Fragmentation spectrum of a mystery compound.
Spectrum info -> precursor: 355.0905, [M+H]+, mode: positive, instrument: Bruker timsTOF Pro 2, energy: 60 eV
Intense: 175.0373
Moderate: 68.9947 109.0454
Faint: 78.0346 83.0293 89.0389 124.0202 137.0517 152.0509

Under [M+H]+, neutral M equals 355.0905 - 1.0073 = 354.0832 Da.
Taking C16H13F3N2O4 from the 126 candidates at 10 ppm (+1.4 ppm error, RDBE 10).
Main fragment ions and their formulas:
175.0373 C8H6F3O+, loss of C8H8N2O3
89.0389 C7H5+, loss of C9H9F3N2O4
68.9947 CF3+, loss of C15H14N2O4
Annotated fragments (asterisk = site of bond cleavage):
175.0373 *Cc1ccc(OC(F)(F)F)cc1
89.0389 *Cc1ccc(*)cc1
68.9947 *C(F)(F)F
Annotation: CN(Cc1ccc(OC(F)(F)F)cc1)C(=O)c1ccc(C(=O)O)nc1, C16H13F3N2O4
